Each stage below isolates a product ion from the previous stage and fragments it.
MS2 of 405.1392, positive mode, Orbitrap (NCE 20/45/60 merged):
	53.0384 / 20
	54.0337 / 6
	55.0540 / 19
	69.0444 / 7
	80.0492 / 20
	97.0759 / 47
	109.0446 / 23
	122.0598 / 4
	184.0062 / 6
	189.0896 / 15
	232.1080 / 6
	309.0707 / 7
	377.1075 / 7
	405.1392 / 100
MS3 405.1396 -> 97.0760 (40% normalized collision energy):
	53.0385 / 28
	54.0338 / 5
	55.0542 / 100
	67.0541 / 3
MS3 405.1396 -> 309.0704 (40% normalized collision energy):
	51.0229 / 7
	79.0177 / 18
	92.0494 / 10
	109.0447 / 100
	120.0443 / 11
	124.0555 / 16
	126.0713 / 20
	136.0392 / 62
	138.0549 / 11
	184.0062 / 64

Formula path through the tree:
C19H22FN4O3S+ -(C14H13FN2O3S)-> C5H9N2+
1. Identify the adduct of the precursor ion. [M+H]+
2. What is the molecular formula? C19H21FN4O3S
3. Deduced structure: c1(C2CCC2)nnc(-c2[nH]c(C)c(S(=O)(=O)NCc3ccccc3F)c2C)o1
4. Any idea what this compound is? 5-(5-CYCLOBUTYL-1,3,4-OXADIAZOL-2-YL)-N-[(2-FLUOROPHENYL)METHYL]-2,4-DIMETHYL-1H-PYRROLE-3-SULFONAMIDE
